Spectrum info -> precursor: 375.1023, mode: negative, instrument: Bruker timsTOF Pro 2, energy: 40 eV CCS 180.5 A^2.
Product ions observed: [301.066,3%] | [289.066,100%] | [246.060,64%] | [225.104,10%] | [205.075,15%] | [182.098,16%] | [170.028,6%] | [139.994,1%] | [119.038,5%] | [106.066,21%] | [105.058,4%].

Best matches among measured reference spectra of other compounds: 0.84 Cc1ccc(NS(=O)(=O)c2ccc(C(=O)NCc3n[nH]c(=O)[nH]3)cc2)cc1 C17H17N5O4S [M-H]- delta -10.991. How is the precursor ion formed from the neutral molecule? [M-H]-. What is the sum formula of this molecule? C18H20N2O5S. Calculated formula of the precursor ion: C18H19N2O5S-. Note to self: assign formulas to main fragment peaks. 289.066 C14H13N2O3S-, 246.060 C13H12NO2S-, 205.075 C11H11NO3-, 170.028 C7H8NO2S-, 119.038 C7H5NO-, 106.066 C7H8N-, 105.058 C7H7N-. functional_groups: carboxylic acid; amide; aniline nitrogen; sulfonamide; benzene ring. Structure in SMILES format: Cc1cccc(NS(=O)(=O)c2cccc(C(=O)NCC(C)C(=O)O)c2)c1.
